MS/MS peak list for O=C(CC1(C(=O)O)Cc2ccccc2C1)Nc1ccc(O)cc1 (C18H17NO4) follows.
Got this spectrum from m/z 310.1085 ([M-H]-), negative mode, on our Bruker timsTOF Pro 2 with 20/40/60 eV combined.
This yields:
# dominant (over 30%)
310.1085 [C18H16NO4-], 292.0977 [C18H14NO3-], 266.1184 [C17H16NO2-], 108.0449 [C6H6NO-], 107.0368
# intermediate (5 to 30%)
264.1027 [C17H14NO2-], 201.0559 [C12H9O3-], 183.0450 [C12H7O2-], 157.0654 [C11H9O-], 115.0548 [C9H7-]
# minor (up to 5%)
274.0866 [C18H12NO2-], 250.0869 [C16H12NO2-], 156.0575 [C11H8O-], 150.0559 [C8H8NO2-], 134.0242 [C7H4NO2-], 129.0703 [C10H9-]
Collision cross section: 177.0
